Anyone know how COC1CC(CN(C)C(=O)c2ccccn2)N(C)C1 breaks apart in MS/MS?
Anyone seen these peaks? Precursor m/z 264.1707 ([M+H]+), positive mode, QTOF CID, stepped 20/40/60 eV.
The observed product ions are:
**High, 30-100%** 128.108 [C7H14NO+]; 264.171 [C14H22N3O2+]
**Mid, 5-30%** 78.035 [C5H4N+]; 82.066 [C5H8N+]; 94.066 [C6H8N+]; 96.082 [C6H10N+]
**Low, 0-5%** 80.051 [C5H6N+]; 81.058 [C5H7N+]; 201.103 [C12H13N2O+]; 232.145 [C13H18N3O+]
Collision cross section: 156.8
